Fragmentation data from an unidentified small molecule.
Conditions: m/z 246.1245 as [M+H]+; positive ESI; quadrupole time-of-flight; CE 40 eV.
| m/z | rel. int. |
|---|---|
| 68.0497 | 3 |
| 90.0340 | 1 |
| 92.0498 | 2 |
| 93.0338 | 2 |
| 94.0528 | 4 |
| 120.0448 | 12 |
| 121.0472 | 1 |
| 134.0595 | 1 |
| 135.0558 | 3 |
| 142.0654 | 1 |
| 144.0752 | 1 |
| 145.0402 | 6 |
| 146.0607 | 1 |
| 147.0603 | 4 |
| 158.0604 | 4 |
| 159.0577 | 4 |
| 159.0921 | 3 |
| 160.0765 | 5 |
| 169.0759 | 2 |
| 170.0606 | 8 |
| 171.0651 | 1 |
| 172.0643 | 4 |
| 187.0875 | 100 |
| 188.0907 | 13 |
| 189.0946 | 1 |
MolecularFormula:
C13H15N3O2
Identity:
1-(1,3-benzoxazol-2-yl)-N-methylpyrrolidine-2-carboxamide
Report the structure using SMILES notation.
CNC(=O)C1CCCN1c1nc2ccccc2o1
